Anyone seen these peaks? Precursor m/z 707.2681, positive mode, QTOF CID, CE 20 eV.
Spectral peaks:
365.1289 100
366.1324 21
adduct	[2M+Na]+
formula	C16H20F2N2O4
